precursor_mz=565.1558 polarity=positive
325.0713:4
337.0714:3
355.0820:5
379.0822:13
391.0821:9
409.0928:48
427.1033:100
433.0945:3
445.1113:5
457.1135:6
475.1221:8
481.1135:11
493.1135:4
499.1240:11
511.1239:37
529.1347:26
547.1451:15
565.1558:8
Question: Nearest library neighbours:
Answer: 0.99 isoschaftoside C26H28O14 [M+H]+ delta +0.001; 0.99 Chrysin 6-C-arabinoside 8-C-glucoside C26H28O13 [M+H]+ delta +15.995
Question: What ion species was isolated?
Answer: [M+H]+
Question: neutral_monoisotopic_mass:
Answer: 564.1479
Question: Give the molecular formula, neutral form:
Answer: C26H28O14
Question: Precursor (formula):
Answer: C26H29O14+
Question: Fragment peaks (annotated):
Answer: 547.1451 C26H27O13+, 529.1347 C26H25O12+, 511.1239 C26H23O11+, 499.1240 C25H23O11+, 481.1135 C25H21O10+, 427.1033 C22H19O9+, 409.0928 C22H17O8+, 379.0822 C21H15O7+
Question: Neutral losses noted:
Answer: H2O (water) to 547.1451, H4O2 (two waters) to 529.1347
Question: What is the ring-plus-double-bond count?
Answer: 13
Question: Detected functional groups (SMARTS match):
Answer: phenol, alcohol, benzene ring
Question: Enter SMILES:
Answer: O1CC(O)C(O)C(O)C1c1c(O)c(C2OC(CO)C(O)C(O)C2O)c(O)c2c(=O)cc(-c3ccc(O)cc3)oc12
Question: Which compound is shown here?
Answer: Schaftoside
Question: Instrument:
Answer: Orbitrap ID-X
Question: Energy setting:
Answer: 20% (normalized)
